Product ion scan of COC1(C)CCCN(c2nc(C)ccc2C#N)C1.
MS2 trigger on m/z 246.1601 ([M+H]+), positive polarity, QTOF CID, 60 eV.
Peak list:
'82.066': 18 [C5H8N+]
'90.035': 100 [C6H4N+]
'92.050': 28 [C6H6N+]
'117.047': 100 [C7H5N2+]
'119.061': 23 [C7H7N2+]
'134.072': 13 [C7H8N3+]
'143.061': 10 [C9H7N2+]
'144.066': 12
'145.076': 13 [C9H9N2+]
'146.073': 19 [C8H8N3+]
'157.074': 10
'158.072': 14 [C9H8N3+]
'159.093': 10 [C10H11N2+]
'169.075': 9 [C11H9N2+]
'170.074': 27 [C10H8N3+]
'171.082': 22
'181.077': 23 [C12H9N2+]
'182.083': 21 [C12H10N2+]
'184.088': 12 [C11H10N3+]
'198.103': 16 [C12H12N3+]
CCS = 155.6
